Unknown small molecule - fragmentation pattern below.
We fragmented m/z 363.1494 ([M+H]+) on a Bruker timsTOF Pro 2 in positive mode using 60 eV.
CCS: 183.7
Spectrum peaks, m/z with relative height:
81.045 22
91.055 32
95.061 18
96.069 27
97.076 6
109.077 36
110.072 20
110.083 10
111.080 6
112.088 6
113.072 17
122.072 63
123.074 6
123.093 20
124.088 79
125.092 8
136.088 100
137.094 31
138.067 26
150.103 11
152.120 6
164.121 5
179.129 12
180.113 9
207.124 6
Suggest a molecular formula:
C17H22N4O3S
What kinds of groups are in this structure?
lactam; sulfonamide; benzene ring; pyrazole
Annotated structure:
Cc1cc(N2CCCC(NS(=O)(=O)Cc3ccccc3)C2=O)n(C)n1
Record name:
N-[1-(1,3-dimethyl-1H-pyrazol-5-yl)-2-oxopiperidin-3-yl]-1-phenylmethanesulfonamide
